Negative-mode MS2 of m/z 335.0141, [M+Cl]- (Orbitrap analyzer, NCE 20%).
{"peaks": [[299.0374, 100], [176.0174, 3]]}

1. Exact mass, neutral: 300.0448
2. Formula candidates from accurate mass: C11H13ClN4O2S (-0.3 ppm), C8H14ClFN4O3S (-4.1 ppm), C16H9FO5 (+4.3 ppm); 34 CHNOPSFCl formulas within 5 ppm
3. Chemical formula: C11H13ClN4O2S
4. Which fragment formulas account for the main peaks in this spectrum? 299.0374 C11H12ClN4O2S-; 176.0174 C9H6NOS-
5. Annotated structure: Cc1ccc(Cl)cc1S(=O)(=O)NCCc1ncn[nH]1
